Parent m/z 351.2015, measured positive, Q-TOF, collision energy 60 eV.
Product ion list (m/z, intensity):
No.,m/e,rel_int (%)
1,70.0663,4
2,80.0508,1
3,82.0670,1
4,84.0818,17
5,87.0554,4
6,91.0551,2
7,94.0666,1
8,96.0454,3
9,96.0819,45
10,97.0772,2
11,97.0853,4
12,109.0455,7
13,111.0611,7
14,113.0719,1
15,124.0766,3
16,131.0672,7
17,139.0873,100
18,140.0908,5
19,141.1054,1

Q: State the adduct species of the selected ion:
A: [M+H]+
Q: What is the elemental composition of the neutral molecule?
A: C15H25F3N4O2
Q: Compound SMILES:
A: NC(=O)CN1CCC(NC(=O)NC2CCCC(C(F)(F)F)C2)CC1
Q: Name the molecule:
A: 2-[4-({[3-(trifluoromethyl)cyclohexyl]carbamoyl}amino)piperidin-1-yl]acetamide
